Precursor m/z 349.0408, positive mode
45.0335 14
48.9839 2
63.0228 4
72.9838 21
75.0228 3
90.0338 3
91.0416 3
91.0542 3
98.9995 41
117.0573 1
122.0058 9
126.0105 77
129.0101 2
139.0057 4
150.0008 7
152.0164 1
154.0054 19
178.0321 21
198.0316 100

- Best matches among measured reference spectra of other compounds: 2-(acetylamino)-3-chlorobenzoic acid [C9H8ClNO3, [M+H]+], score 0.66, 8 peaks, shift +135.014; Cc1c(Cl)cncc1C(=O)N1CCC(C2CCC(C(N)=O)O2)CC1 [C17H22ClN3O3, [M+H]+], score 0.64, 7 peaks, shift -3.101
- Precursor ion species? [M+H]+
- Candidate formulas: C16H13ClN2O3S (-0.1 ppm), C14H15ClF2N2S2 (+0.6 ppm), C9H4F4N8O3 (-2.1 ppm), C11H14Cl2N6OS (+2.4 ppm), C12H11F2N2O6P (+3.6 ppm); 68 CHNOPSFCl formulas within 5 ppm
- Determine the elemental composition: C16H13ClN2O3S
- Which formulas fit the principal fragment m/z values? 198.0316 C9H9ClNO2+, 178.0321 C9H8NOS+, 154.0054 C7H5ClNO+, 150.0008 C7H4NOS+, 126.0105 C6H5ClN+, 122.0058 C6H4NS+, 75.0228 C6H3+, 45.0335 C2H5O+
- Structure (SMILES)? c12ccccc1nc(SCCOC(=O)Nc1ccc(Cl)cc1)o2
- Instrument: Orbitrap ID-X, MSn scans merged into one pseudo-MS2
- Which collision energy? NCE 20/30/40/60 merged
